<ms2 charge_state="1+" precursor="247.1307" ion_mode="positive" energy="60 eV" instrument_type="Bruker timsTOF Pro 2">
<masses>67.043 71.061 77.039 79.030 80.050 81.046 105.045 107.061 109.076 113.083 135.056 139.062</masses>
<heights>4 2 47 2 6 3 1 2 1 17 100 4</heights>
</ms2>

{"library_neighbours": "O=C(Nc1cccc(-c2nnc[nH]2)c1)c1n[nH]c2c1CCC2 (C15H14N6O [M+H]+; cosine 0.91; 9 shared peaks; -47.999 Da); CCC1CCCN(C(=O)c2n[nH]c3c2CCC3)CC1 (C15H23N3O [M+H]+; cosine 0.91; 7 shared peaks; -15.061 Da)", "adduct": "[M+H]+", "candidate_formulas": "C13H17F3O (+1.1 ppm), C11H14N6O (+2.1 ppm), C9H19N4O2P (-4.6 ppm), C6H14F4N6 (+7.4 ppm), C10H18N2O5 (+7.5 ppm); 12 CHNOPSFCl formulas within 10 ppm", "formula": "C11H14N6O", "fragments": "139.062 C5H7N4O+; 135.056 C7H7N2O+; 113.083 C4H9N4+; 81.046 C4H5N2+", "smiles": "C1CCc2c(C(=O)Nc3nc(C)nn3C)n[nH]c21"}
